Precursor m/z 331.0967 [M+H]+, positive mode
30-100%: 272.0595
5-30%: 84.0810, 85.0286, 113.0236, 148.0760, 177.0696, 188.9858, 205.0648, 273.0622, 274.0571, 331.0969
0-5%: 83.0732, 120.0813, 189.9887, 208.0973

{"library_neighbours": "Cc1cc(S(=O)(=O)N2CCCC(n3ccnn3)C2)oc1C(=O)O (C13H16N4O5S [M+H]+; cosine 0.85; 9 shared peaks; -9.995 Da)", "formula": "C13H18N2O6S", "fragments": "272.0595 C11H14NO5S+, 205.0648 C7H13N2O3S+, 188.9858 C6H5O5S+, 177.0696 C6H13N2O2S+, 113.0236 C5H5O3+, 85.0286 C4H5O2+, 84.0810 C5H10N+", "smiles": "CNC(=O)C1CCCCN1S(=O)(=O)c1ccc(C(=O)OC)o1", "instrument": "Bruker timsTOF Pro 2", "collision_energy": "stepped 20/40/60 eV", "ccs": "165.9"}
